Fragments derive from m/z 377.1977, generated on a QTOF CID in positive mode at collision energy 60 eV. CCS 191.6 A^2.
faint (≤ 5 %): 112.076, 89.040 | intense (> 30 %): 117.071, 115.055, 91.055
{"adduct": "[M+H]+", "neutral_mass": "376.1899", "precursor_ion": "C22H25N4O2+", "fragments": "117.071 C9H9+, 115.055 C9H7+, 91.055 C7H7+", "diagnostic_ions": "91.055 = benzyl/tropylium", "formula": "C22H24N4O2", "rdbe": "13", "groups": "methoxy, tertiary amine, benzene ring, pyridine, piperidine", "name": "2-{5-[4-methoxy-1-(3-phenylprop-2-en-1-yl)piperidin-4-yl]-1,2,4-oxadiazol-3-yl}pyridine", "smiles": "COC1(c2nc(-c3ccccn3)no2)CCN(CC=Cc2ccccc2)CC1"}
